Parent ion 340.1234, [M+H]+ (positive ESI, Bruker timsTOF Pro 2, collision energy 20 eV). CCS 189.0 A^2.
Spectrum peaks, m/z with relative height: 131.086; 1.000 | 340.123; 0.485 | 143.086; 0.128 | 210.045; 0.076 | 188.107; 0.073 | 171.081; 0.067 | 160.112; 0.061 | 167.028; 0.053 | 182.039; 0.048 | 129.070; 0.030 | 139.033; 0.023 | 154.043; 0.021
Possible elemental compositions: C17H23ClNO2P (+1.9 ppm), C17H17N5OS (+2.2 ppm), C9H18F5N5OS (+2.7 ppm), C14H15F2N5O3 (+5.4 ppm), C16H21NO5S (+6.1 ppm); 63 CHNOPSFCl formulas within 10 ppm
Molecular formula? C17H17N5OS
Interpreted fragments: 210.045 C7H8N5OS+, 188.107 C12H14NO+, 131.086 C10H11+
functional_groups: amide; benzene ring; thiophene
Molecular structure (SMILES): O=C(Cn1nnc(-c2cccs2)n1)NC1CCCc2ccccc21
